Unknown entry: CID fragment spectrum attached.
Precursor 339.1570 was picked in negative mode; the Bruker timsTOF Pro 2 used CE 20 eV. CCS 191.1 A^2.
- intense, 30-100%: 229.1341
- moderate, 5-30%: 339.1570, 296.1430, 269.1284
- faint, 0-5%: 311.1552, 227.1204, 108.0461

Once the [M-H]- adduct is accounted for, M = 339.1570 + 1.0073 = 340.1643 Da.
Formula: C17H20N6O2, -1.5 ppm, RDBE 11 (one of 46 candidates at 10 ppm).
Fragment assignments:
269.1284 C16H17N2O2-, loss of CH2N4
229.1341 C14H17N2O-, loss of C3H2N4O
108.0461 C6H6NO-, loss of C11H13N5O
These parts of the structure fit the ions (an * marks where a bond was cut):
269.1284 *CC(=O)N(Cc1ccc(C(=O)NC2CC2)cc1)C1CC1
229.1341 *N(Cc1ccc(C(=O)NC2CC2)cc1)C1CC1
108.0461 *CC(=O)N(C*)C1CC1
What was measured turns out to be O=C(NC1CC1)c1ccc(CN(C(=O)Cn2cnnn2)C2CC2)cc1, i.e. C17H20N6O2.
